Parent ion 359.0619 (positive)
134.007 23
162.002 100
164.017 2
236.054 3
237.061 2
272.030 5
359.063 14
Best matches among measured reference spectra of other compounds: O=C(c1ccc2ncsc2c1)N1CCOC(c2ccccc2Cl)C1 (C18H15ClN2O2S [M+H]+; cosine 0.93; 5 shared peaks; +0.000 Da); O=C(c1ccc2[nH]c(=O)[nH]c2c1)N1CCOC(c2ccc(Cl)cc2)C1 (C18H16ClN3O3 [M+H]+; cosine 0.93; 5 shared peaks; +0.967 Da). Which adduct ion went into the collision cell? [M+H]+. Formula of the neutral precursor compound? C18H15ClN2O2S. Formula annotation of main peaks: 162.002 C8H4NOS+; 134.007 C7H4NS+. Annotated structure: Clc1cccc(C2CN(C(=O)c3ccc4ncsc4c3)CCO2)c1. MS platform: Bruker timsTOF Pro 2. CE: 40 eV. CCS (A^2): 187.6.
